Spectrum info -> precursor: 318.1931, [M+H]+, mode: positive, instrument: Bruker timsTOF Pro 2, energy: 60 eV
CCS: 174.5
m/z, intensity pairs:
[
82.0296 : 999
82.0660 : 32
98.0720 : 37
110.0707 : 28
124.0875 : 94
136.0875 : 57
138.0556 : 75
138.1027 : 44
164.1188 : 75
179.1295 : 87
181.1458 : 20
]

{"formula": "C16H23N5O2", "smiles": "C(=O)(c1c(C)noc1CC)N1CCC(c2n[nH]c(CC)n2)CC1"}
